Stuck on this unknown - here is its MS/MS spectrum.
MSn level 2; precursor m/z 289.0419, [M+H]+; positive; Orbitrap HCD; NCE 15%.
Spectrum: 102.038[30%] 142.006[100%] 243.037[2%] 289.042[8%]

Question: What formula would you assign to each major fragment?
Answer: 142.006 C6H5ClNO+, 102.038 C4H8NS+
Question: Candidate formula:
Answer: C11H13ClN2O3S
Question: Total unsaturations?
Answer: 6
Question: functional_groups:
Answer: carboxylic acid; amide; thioether; aryl chloride
Question: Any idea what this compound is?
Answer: 3-(4-chloro-1-methyl-1H-pyrrole-2-amido)thiolane-3-carboxylic acid
Question: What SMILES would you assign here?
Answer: Cn1cc(Cl)cc1C(=O)NC1(C(=O)O)CCSC1
